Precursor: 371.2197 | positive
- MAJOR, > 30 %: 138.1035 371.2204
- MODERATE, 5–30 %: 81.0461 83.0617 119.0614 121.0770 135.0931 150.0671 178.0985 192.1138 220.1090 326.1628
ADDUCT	[M+H]+
NEUTRAL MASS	370.2117
FORMULA	C19H26N6O2
PRECURSOR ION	C19H27N6O2+
FRAGMENTS	220.1090 C11H14N3O2+; 178.0985 C9H12N3O+; 150.0671 C7H8N3O+; 138.1035 C7H12N3+; 135.0931 C8H11N2+; 121.0770 C7H9N2+; 83.0617 C4H7N2+; 81.0461 C4H5N2+
SMILES	C1(=O)CC(C(=O)N2CCC(c3cn[nH]c3)CC2)C(c2nccn2C)N1CC
INSTRUMENT	Bruker timsTOF Pro 2
COLLISION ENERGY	20/40/60 eV combined
CCS	185.5
